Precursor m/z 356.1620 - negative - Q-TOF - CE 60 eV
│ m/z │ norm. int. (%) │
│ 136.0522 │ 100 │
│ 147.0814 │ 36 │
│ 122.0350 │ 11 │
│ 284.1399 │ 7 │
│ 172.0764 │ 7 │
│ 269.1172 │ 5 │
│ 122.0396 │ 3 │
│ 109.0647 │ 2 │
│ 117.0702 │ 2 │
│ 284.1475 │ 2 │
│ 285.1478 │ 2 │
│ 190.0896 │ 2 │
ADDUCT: [M-H]-
NEUTRAL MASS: 357.1689
CANDIDATE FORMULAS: C19H23N3O4 (+1.2 ppm), C13H32N3O2PS2 (+5.4 ppm), C10H22F3N9S (+6.1 ppm), C14H21F2N7O2 (-9.0 ppm), C15H33ClNO2PS (+9.7 ppm); 54 CHNOPSFCl formulas within 10 ppm
FORMULA: C19H23N3O4
FRAGMENTS: 284.1399 C16H18N3O2-, 172.0764 C11H10NO-, 147.0814 C10H11O-, 136.0522 C6H6N3O-
SMILES: Cc1nn(CCC(=O)O)c(C)c1NC(=O)c1cccc(C2CCOC2)c1
